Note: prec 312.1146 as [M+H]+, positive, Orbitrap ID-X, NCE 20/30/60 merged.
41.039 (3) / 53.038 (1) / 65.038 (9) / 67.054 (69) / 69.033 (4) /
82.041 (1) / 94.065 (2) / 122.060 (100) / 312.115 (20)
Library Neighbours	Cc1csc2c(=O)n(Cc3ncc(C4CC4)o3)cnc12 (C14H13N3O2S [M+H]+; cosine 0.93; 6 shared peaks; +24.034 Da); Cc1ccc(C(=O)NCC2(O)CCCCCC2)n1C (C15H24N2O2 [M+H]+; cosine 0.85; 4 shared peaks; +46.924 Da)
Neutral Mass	311.1070
Formula	C17H14FN3O2
Fragments	122.060 C7H8NO+
Smiles	O=c1ccc(-c2ccccc2F)nn1Cc1ncc(C2CC2)o1
